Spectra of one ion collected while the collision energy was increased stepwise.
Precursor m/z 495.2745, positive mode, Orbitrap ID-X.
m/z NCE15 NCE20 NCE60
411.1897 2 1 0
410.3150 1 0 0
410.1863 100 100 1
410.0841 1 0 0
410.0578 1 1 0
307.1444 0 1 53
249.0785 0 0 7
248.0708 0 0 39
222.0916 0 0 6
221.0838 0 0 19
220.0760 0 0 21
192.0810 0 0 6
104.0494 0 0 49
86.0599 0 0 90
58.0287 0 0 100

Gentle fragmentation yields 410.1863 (C26H24N3O2+) as the main ion, while stronger fragmentation makes 58.0287 (C2H4NO+) the main ion.
1. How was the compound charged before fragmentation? [M+H]+
2. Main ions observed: 410.1863 C26H24N3O2+; 248.0708 C16H10NO2+; 220.0760 C15H10NO+; 104.0494 C7H6N+; 86.0599 C4H8NO+; 58.0287 C2H4NO+
3. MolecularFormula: C31H34N4O2
4. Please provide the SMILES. CCN(C)C(=O)c1ccc2c(C(=Nc3ccc(CN4CCCCC4)cc3)c3ccccc3)c(O)[nH]c2c1
